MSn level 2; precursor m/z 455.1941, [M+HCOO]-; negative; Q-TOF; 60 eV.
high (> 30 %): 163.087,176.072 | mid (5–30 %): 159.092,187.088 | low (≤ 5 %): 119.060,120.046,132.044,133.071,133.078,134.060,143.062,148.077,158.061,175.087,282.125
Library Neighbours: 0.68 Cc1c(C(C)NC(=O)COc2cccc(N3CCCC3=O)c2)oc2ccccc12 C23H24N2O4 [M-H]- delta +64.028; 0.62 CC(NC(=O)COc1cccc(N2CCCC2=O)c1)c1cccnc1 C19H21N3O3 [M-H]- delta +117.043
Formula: C22H26N4O4
Fragments: 187.088 C11H11N2O-, 176.072 C10H10NO2-, 163.087 C9H11N2O-
Smiles: O=C(COc1cccc(N2CCCC2=O)c1)NCc1ccc(N2CCOCC2)nc1
